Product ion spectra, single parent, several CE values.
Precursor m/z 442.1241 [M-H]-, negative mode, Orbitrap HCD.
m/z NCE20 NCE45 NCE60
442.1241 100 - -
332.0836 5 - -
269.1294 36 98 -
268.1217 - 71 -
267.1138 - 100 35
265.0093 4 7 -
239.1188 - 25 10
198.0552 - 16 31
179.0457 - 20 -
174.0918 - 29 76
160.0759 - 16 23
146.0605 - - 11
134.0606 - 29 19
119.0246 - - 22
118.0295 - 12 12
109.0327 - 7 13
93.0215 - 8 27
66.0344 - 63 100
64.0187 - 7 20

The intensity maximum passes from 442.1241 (C22H21FN3O4S-) at low energy to 66.0344 (C4H4N-) at high energy.
Annotate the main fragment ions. 269.1294 C16H17N2O2-; 268.1217 C16H16N2O2-; 267.1138 C16H15N2O2-; 239.1188 C15H15N2O-; 174.0918 C11H12NO-; 160.0759 C10H10NO-; 146.0605 C9H8NO-; 134.0606 C8H8NO-. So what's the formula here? C22H22FN3O4S. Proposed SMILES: COc1ccc(CN(C(=O)c2cc(S(=O)(=O)Nc3ccccc3F)c[nH]2)C2CC2)cc1.
